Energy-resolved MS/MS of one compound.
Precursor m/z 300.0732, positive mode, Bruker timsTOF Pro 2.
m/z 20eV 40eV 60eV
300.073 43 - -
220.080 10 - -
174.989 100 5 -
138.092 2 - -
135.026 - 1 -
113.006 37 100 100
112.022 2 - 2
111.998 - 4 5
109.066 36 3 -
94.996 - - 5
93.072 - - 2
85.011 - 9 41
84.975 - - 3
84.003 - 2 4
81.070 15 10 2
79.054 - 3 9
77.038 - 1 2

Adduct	[M+H]+
Fragments	174.989 C6H7O2S2+, 109.066 C7H9O+, 85.011 C4H5S+, 81.070 C6H9+
Formula	C13H17NO3S2
Smiles	CS(=O)(=O)c1ccc(CNC(=O)C2CC2C2CC2)s1
Name	(1R,2S)-N-[(5-methanesulfonylthiophen-2-yl)methyl]-[1,1'-bi(cyclopropane)]-2-carboxamide
